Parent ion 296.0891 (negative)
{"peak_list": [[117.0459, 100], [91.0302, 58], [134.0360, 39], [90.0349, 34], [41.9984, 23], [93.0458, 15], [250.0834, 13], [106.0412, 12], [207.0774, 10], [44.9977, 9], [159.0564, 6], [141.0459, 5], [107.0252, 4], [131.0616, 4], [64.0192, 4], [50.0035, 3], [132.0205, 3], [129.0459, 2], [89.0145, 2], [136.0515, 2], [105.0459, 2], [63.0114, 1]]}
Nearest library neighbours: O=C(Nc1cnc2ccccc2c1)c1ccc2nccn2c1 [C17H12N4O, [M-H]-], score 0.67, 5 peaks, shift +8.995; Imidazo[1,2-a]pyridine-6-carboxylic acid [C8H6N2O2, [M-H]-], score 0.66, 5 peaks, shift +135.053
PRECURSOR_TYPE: [M+HCOO]-
Chemical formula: C11H13N3O4
Fragment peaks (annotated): 250.0834 C11H12N3O4-; 207.0774 C10H11N2O3-; 134.0360 C6H4N3O-; 117.0459 C7H5N2-; 106.0412 C5H4N3-; 93.0458 C5H5N2-; 91.0302 C5H3N2-; 41.9984 CNO-
What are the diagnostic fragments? 41.9984 = cyanate
Substructures: alcohol; pyrimidine; alkyne
What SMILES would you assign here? C#Cc1cn(C2CC(O)C(CO)O2)c(=O)nc1N
Which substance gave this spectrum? 5-Ethynyl-2'-deoxycytidine
Instrument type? Orbitrap ID-X, MSn scans merged into one pseudo-MS2
Collision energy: merged NCE 15/20/40/60
